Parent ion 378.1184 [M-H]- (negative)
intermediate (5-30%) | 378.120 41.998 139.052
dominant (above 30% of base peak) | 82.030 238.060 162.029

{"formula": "C17H16F3N5O2", "name": "N-[(5-oxopyrrolidin-3-yl)methyl]-3-{[4-(trifluoromethyl)pyrimidin-2-yl]amino}benzamide", "smiles": "C1NC(=O)CC1CNC(=O)c1cccc(Nc2nccc(C(F)(F)F)n2)c1", "instrument": "Orbitrap ID-X", "collision_energy": "NCE 45"}
